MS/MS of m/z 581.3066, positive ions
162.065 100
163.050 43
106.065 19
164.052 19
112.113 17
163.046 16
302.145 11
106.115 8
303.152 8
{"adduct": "[2M+Na]+", "formula": "C14H21N3O3", "precursor_ion": "C28H42N6NaO6+", "fragments": "163.050 C8H7N2O2+; 162.065 C8H8N3O+; 112.113 C7H14N+", "smiles": "C(=O)(O)C1(NC(=O)c2cnn(C)c2C)CCCCCC1", "instrument": "Bruker timsTOF Pro 2", "collision_energy": "60 eV", "ccs": "246.3"}
